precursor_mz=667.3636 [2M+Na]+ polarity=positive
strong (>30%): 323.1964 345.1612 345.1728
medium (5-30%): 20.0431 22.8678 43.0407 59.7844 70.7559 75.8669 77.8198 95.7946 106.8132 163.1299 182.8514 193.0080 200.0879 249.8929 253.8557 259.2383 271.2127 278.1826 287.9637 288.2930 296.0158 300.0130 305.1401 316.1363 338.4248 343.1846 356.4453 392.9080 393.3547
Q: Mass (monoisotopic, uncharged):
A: 322.1868
Q: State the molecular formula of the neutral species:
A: C15H25F3N2O2
Q: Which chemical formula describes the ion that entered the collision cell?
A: C30H50F6N4NaO4+
Q: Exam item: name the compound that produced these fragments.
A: 1-[2-(oxan-2-yl)ethyl]-3-[4-(trifluoromethyl)cyclohexyl]urea
Q: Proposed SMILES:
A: O=C(NCCC1CCCCO1)NC1CCC(C(F)(F)F)CC1
Q: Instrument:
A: Bruker timsTOF Pro 2
Q: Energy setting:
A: 20/40/60 eV combined
Q: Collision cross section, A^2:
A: 244.0
